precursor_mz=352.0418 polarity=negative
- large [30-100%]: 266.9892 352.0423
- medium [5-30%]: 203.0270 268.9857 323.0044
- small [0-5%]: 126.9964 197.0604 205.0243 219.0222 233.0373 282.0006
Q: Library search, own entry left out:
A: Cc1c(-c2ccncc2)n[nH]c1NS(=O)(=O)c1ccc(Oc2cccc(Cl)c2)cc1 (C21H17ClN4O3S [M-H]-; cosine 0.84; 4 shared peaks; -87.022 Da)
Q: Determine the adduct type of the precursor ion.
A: [M-H]-
Q: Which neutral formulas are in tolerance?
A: C16H16ClNO4S (+0.6 ppm), C20H10F3NS (+1.3 ppm), C10H18ClF2NO6S (-5.9 ppm), C12H18Cl2N3O3P (+7.9 ppm); 121 CHNOPSFCl formulas within 10 ppm
Q: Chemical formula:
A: C16H16ClNO4S
Q: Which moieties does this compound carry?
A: alcohol, sulfonamide, benzene ring, aryl chloride
Q: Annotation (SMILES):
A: C(O)C1(NS(=O)(=O)c2ccc(Oc3ccccc3)c(Cl)c2)CC1
Q: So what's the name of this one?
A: 3-chloro-N-[1-(hydroxymethyl)cyclopropyl]-4-phenoxybenzene-1-sulfonamide
Q: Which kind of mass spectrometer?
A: Bruker timsTOF Pro 2
Q: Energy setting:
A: 20 eV
Q: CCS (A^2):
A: 181.5
